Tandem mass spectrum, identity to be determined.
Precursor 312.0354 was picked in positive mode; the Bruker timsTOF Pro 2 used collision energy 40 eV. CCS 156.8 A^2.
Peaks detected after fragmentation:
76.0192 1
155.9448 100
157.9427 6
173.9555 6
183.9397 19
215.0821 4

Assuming [M+H]+, subtracting the adduct gives 312.0354 - 1.0073 = 311.0281 Da for the neutral.
Allowing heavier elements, C12H14BrN3O2 fits at +3.8 ppm (RDBE 7).
Fragment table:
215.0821 C12H11N2O2+, loss of BrH4N
183.9397 C6H3BrNO+, loss of C6H12N2O
155.9448 C5H3BrN+, loss of C7H12N2O2
Which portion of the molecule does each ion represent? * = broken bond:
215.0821 *C(=O)C1CN(C(=O)c2ncccc2*)CC1C
183.9397 *C(=O)c1ncccc1Br
155.9448 *c1ncccc1Br
Taken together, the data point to CC1CN(C(=O)c2ncccc2Br)CC1C(N)=O (C12H14BrN3O2).
